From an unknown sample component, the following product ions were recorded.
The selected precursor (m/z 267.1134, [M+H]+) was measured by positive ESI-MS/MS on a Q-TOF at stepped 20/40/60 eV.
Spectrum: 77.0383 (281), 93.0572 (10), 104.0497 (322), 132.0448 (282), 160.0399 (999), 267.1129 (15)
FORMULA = C16H14N2O2
GROUPS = amide; benzene ring; furan
SMILES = Cc1cccc(NC(=O)c2oc3ccccc3c2N)c1
